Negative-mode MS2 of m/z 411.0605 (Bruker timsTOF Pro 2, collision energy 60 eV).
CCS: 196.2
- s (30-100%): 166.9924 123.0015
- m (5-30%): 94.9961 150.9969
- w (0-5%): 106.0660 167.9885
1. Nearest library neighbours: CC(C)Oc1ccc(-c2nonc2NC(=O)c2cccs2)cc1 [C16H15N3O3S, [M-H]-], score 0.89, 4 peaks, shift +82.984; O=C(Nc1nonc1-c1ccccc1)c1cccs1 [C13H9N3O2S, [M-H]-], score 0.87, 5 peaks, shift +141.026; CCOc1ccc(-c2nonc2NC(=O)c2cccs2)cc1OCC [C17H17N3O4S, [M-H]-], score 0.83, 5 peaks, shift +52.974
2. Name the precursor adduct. [M-H]-
3. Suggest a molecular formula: C19H16N4O3S2
4. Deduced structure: Cc1ccc(NC(=O)Cc2nc(Cn3nc(-c4cccs4)oc3=O)cs2)cc1
